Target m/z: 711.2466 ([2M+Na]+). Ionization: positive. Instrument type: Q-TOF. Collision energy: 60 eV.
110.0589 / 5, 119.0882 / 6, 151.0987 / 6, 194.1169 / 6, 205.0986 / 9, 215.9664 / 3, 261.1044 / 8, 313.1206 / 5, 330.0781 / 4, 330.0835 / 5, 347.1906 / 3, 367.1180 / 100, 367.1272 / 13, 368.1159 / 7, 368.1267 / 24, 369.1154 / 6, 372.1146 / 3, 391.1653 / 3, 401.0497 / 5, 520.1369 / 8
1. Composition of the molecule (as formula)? C17H17FN4O3
2. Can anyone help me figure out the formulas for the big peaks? 367.1180 C17H17FN4NaO3+; 110.0589 C6H8NO+
3. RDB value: 11
4. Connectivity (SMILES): Cc1cc(F)ccc1-n1cc(O)c(C(=O)NCc2c(C)noc2C)n1
